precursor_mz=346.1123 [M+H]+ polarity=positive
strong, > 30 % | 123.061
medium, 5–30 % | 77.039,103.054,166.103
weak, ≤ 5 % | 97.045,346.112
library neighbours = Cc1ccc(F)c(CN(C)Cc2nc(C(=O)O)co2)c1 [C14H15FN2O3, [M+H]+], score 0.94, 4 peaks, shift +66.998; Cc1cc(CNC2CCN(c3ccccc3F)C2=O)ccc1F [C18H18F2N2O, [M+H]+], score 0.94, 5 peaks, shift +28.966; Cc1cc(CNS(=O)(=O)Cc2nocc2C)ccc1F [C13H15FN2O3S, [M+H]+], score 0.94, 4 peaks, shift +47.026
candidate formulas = C18H17ClFN3O (+1.8 ppm), C9H21FN5O4PS (+4.2 ppm), C16H21F2NOS2 (+5.1 ppm), C11H11F4N9 (-6.8 ppm); 71 CHNOPSFCl formulas within 10 ppm
formula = C18H17ClFN3O
fragments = 166.103 C10H13FN+, 123.061 C8H8F+, 103.054 C8H7+, 77.039 C6H5+
diagnostic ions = 77.039 = phenyl
smiles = Cc1cc(CNC(C)c2noc(-c3ccc(Cl)cc3)n2)ccc1F
instrument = Bruker timsTOF Pro 2
collision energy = stepped 20/40/60 eV
ccs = 188.2
